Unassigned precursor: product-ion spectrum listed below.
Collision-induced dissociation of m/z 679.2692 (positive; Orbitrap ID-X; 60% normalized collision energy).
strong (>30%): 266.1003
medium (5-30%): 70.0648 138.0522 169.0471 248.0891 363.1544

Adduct [M+Na]+ -> M = 679.2692 - 22.9892 = 656.2800 Da
Formula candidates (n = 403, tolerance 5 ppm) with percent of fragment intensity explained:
C31H39F2N8O4P 0.0 ppm, 100%
C40H37FN4O4 +0.1 ppm, 100%
C31H48N2O9S2 -0.2 ppm, 100%
C26H41ClN10O8 +0.4 ppm, 100%
C30H44N2O14 +1.1 ppm, 100%
Tie-break: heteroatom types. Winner C30H44N2O14 (+1.1 ppm, RDBE 10); runner-up C40H37FN4O4 needs more element kinds.
Main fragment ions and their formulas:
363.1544 C18H23N2O6+, loss of C12H21NaO8
266.1003 C11H17NNaO5+, loss of C19H27NO9
248.0891 C11H15NNaO4+, loss of C19H29NO10
169.0471 C6H10NaO4+, loss of C24H34N2O10
138.0522 C5H9NNaO2+, loss of C25H35NO12
70.0648 C4H8N+, loss of C26H36NNaO14; pyrrolinium (proline/pyrrolidine immonium)
The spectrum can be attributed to amyloid P-IN-1, C30H44N2O14, O=C(OCOC(=O)C1CCCN1C(=O)CCCCC(=O)N1CCCC1C(=O)OCOC(=O)OC1CCOCC1)OC1CCOCC1.
